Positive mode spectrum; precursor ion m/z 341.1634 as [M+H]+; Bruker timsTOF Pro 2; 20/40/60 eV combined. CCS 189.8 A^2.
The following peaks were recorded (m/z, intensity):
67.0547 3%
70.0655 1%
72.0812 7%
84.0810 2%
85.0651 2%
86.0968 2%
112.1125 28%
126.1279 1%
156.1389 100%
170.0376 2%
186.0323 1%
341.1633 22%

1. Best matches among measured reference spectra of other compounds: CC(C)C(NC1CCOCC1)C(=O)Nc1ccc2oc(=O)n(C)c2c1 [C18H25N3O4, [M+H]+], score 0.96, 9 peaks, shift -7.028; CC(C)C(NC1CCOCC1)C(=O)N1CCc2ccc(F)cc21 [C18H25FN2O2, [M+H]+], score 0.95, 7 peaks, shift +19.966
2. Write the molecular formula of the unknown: C17H25ClN2O3
3. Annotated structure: COc1ccc(NC(=O)C(NC2CCOCC2)C(C)C)cc1Cl
